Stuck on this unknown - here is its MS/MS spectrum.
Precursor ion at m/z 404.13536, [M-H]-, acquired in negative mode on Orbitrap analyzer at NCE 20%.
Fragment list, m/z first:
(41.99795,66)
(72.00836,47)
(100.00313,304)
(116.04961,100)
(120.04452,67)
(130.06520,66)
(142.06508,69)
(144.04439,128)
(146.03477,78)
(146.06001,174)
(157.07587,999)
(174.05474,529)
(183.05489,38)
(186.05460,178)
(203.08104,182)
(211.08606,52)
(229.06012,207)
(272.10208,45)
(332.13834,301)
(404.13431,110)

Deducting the [M-H]- adduct from the precursor gives 404.13536 + 1.0073 = 405.1426 Da.
Got 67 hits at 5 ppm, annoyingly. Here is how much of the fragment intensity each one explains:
C15H20N9O3P -0.1 ppm, 92%
C17H23F3N3O3P -0.7 ppm, 100%
C21H19N5O4 -2.6 ppm, 100%
Rather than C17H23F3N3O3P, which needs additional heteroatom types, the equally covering C21H19N5O4 is selected (-2.6 ppm, RDBE 15).
Peak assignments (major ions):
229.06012 C12H9N2O3-, loss of C9H9N3O
157.07587 C10H9N2-, loss of C11H9N3O4
146.03477 C7H4N3O-, loss of C14H14N2O3
142.06508 C10H8N-, loss of C11H10N4O4
130.06520 C9H8N-, loss of C12H10N4O4
116.04961 C8H6N-, loss of C13H12N4O4
100.00313 C3H2NO3-, loss of C18H16N4O
72.00836 C2H2NO2-, loss of C19H16N4O2
41.99795 CNO-, loss of C20H18N4O3; cyanate
Which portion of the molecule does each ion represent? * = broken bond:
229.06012 *C(=O)NC(Cc1c[nH]c2ccccc12)C(=O)O
157.07587 *NC(*)Cc1c[nH]c2ccccc12
146.03477 *n1nnc2ccccc2c1=O
142.06508 *C(*)Cc1c[nH]c2ccccc12
Output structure CC(C(=O)NC(Cc1c[nH]c2ccccc12)C(=O)O)n1nnc2ccccc2c1=O, formula C21H19N5O4.
